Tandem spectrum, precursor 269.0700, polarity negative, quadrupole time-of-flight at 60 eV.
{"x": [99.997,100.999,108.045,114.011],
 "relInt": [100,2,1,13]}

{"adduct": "[M-H]-", "formula": "C12H15ClN2O3", "precursor_ion": "C12H14ClN2O3-", "fragments": "114.011 C5H5ClN-, 99.997 C4H3ClN-", "smiles": "Cn1cc(Cl)cc1C(=O)N1CCC(C(=O)O)CC1", "name": "1-(4-chloro-1-methyl-1H-pyrrole-2-carbonyl)piperidine-4-carboxylic acid"}
